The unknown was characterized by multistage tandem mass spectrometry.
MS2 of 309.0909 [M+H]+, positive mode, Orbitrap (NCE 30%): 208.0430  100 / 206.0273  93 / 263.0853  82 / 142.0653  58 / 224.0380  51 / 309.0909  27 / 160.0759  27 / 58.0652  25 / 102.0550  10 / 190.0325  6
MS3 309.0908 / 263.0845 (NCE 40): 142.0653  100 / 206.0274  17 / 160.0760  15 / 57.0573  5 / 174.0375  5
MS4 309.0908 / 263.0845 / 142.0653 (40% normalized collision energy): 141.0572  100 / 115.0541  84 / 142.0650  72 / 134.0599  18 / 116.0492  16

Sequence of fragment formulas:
C14H17N2O4S+, minus CH2O2 gives C13H15N2O2S+, minus C3H7NO2S gives C10H8N+
FORMULA	C14H16N2O4S
SMILES	O=S(=O)(c1cc(C)cc2cccnc12)N(C)C(C)C(=O)O
